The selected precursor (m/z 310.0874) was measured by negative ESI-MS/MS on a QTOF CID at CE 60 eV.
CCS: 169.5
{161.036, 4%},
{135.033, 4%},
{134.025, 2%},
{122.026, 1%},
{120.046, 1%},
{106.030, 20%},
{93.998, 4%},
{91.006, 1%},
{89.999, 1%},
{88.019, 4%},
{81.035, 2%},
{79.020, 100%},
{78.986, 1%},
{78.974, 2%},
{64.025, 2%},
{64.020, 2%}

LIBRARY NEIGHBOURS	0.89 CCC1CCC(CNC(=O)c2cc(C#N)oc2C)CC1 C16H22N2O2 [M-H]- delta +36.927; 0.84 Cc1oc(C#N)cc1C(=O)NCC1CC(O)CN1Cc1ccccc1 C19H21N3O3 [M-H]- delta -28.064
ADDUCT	[M-H]-
FORMULA	C13H17N3O4S
PRECURSOR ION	C13H16N3O4S-
SMILES	Cc1oc(C#N)cc1C(=O)NCC1CCN(S(C)(=O)=O)C1
